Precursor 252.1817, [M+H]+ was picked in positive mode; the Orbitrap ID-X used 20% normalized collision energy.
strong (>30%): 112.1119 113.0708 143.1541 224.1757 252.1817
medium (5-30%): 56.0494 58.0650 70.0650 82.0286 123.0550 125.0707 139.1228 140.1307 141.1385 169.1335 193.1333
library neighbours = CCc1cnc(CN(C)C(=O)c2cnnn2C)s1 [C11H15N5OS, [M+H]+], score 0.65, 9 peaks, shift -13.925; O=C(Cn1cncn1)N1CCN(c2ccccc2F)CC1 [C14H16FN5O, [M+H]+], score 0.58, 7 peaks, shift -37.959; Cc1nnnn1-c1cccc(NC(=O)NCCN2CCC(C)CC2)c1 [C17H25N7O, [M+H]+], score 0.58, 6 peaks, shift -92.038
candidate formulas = C12H21N5O (-0.7 ppm), C11H25NO5 (+4.6 ppm)
formula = C12H21N5O
groups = amide; tertiary amine; piperazine
smiles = CC(C)C1CN(C)CCN1C(=O)c1cnnn1C
